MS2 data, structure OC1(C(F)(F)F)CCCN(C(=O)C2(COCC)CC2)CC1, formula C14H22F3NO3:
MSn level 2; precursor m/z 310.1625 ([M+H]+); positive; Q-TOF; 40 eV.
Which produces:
264.121 100 C12H17F3NO2+
246.111 14
236.127 17 C11H17F3NO+
208.095 6 C9H13F3NO+
182.079 8 C7H11F3NO+
164.069 6 C7H9F3N+
149.058 6 C7H8F3+
139.037 8 C5H6F3O+
129.052 6 C4H8F3O+
127.036 6
117.052 6 C6H7F2+
115.036 5 C3H6F3O+
112.077 29 C6H10NO+
97.046 10
83.050 32 C5H7O+
